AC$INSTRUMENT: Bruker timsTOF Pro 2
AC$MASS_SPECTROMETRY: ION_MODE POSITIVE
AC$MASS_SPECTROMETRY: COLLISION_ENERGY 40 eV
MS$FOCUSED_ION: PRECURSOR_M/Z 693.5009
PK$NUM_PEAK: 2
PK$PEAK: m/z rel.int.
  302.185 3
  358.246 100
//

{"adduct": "[2M+Na]+", "formula": "C19H33N3O2", "smiles": "C1CCCCC1OCC(=O)Nc1cc(C(C)(C)C)nn1C(C)(C)C"}
